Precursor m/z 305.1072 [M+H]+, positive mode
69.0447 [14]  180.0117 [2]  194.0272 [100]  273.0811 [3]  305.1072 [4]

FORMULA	C14H16N4O2S
PRECURSOR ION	C14H17N4O2S+
SMILES	c1nccn1CCNCc1cc2cc(C(=O)OC)[nH]c2s1
INSTRUMENT	Orbitrap ID-X
COLLISION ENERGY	NCE 20
